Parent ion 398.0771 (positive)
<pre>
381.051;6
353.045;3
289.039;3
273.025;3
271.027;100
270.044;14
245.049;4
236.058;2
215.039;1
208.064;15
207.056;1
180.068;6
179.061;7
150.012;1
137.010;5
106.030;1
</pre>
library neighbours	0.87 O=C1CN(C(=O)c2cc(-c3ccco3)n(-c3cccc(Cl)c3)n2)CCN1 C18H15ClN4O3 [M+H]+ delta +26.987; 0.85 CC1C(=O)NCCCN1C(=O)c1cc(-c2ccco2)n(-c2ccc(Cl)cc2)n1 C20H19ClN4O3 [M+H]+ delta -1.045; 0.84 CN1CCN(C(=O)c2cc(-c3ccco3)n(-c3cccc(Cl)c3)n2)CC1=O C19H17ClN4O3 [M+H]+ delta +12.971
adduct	[M+H]+
formula	C17H12ClN7O3
fragments	271.027 C14H8ClN2O2+; 270.044 C14H9ClN3O+; 180.068 C12H8N2+
groups	amide; benzene ring; furan; pyrazole; aryl chloride
smiles	NC(=O)c1[nH]nnc1NC(=O)c1cc(-c2ccco2)n(-c2cccc(Cl)c2)n1
instrument	Bruker timsTOF Pro 2
collision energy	40 eV
ccs	196.8
